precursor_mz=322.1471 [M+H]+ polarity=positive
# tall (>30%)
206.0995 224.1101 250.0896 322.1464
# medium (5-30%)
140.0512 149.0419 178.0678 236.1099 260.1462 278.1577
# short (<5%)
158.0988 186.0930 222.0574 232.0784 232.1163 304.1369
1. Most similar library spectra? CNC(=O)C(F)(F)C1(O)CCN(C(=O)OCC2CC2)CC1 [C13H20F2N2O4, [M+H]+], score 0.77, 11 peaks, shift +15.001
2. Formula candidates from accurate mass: C11H22F3NO6 (-0.3 ppm), C7H19ClF3N9 (-1.8 ppm), C10H17F6N5 (+3.1 ppm), C14H21F2NO5 (+3.3 ppm), C14H25Cl2N3O (+7.3 ppm); 32 CHNOPSFCl formulas within 10 ppm
3. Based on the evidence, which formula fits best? C14H21F2NO5
4. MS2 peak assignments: 250.0896 C10H14F2NO4+; 224.1101 C9H16F2NO3+; 206.0995 C9H14F2NO2+
5. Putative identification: cyclopropylmethyl 4-(2-ethoxy-1,1-difluoro-2-oxoethyl)-4-hydroxypiperidine-1-carboxylate
6. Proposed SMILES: CCOC(=O)C(F)(F)C1(O)CCN(C(=O)OCC2CC2)CC1
7. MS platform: Bruker timsTOF Pro 2
8. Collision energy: 20 eV
